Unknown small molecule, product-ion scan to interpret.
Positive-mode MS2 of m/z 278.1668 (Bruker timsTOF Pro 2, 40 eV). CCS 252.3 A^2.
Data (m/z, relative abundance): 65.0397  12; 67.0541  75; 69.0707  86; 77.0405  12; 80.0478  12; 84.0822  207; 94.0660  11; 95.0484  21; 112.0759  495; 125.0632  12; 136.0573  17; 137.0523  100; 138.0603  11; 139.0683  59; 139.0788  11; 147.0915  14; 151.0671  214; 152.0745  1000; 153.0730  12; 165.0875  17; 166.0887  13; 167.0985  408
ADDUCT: [M+H]+
FORMULA: C15H20FN3O
SMILES: CN1CCN(C(=O)C2CCC(N)C2)c2ccc(F)cc21
NAME: 3-(6-fluoro-4-methyl-1,2,3,4-tetrahydroquinoxaline-1-carbonyl)cyclopentan-1-amine
